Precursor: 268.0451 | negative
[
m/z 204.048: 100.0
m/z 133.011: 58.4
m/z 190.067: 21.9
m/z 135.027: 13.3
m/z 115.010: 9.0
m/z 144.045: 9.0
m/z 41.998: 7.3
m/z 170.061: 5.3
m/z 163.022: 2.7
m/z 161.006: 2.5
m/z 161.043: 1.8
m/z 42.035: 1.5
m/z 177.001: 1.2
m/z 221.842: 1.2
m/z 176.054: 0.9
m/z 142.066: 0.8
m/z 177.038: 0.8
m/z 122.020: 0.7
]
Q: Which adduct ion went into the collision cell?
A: [M-H]-
Q: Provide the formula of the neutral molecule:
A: C12H12FNO3S
Q: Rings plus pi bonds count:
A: 7
Q: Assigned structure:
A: O=C(O)C1CSC(Cc2ccccc2F)C(=O)N1
Q: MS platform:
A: Orbitrap ID-X
Q: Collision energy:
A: NCE 30
